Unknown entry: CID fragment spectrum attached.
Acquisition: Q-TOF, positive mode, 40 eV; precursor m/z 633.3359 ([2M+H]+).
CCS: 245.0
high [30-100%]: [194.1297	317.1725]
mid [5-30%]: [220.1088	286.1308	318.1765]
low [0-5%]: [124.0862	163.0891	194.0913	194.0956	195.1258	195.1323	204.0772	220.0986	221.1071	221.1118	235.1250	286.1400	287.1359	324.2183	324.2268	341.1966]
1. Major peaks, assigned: 317.1725 C15H21N6O2+; 286.1308 C14H16N5O2+; 220.1088 C11H14N3O2+; 194.1297 C10H16N3O+; 194.0913 C9H12N3O2+; 124.0862 C6H10N3+
2. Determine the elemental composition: C15H20N6O2
3. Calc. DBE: 9
4. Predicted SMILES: CN1C(=O)CCC(C(=O)Nc2nccn2C)C1c1nccn1C
5. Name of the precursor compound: (2S,3S)-1-methyl-N,2-bis(1-methyl-1H-imidazol-2-yl)-6-oxopiperidine-3-carboxamide
